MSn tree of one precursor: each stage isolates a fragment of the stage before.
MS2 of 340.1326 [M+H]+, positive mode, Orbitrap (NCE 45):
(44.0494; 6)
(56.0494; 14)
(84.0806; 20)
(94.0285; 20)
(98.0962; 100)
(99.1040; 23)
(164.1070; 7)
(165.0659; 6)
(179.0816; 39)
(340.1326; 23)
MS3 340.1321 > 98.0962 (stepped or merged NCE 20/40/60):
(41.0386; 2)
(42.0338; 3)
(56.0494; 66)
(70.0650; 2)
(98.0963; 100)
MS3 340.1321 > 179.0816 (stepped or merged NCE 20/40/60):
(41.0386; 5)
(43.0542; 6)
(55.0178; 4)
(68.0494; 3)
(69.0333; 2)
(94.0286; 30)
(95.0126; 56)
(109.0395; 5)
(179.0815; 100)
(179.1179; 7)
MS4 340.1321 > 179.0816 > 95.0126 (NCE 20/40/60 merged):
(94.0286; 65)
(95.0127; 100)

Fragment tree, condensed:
C15H22N3O4S+ -(C9H10N2O4S)-> C6H12N+
C15H22N3O4S+ -(C6H11NO2S)-> C9H11N2O2+
- Molecular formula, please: C15H21N3O4S
- Deduced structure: c1(-c2nnc(C(C)C)o2)ccc(S(=O)(=O)N2CCC(C)CC2)o1
- What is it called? 4-METHYL-1-({5-[5-(PROPAN-2-YL)-1,3,4-OXADIAZOL-2-YL]FURAN-2-YL}SULFONYL)PIPERIDINE
